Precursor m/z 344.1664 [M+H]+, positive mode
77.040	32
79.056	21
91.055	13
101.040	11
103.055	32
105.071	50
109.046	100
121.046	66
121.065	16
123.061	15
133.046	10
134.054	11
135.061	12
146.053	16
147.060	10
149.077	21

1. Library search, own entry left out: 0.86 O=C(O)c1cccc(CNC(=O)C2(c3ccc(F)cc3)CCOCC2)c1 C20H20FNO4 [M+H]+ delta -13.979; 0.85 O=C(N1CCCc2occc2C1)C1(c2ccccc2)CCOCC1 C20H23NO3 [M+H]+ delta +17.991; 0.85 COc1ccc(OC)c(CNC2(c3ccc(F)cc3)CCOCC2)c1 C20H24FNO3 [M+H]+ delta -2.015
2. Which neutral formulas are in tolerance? C13H22FN7OS (+0.2 ppm), C12H24ClF2N5O2 (+1.4 ppm), C20H22FNO3 (+2.2 ppm), C12H26FN3O5S (+4.1 ppm), C10H26N5O6P (-8.6 ppm); 46 CHNOPSFCl formulas within 10 ppm
3. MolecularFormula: C20H22FNO3
4. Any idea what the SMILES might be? O=C(NCc1cccc(CO)c1)C1(c2ccc(F)cc2)CCOCC1
5. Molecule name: 4-(4-fluorophenyl)-N-{[3-(hydroxymethyl)phenyl]methyl}oxane-4-carboxamide
6. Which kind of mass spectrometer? Bruker timsTOF Pro 2
7. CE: 60 eV
8. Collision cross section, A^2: 177.6
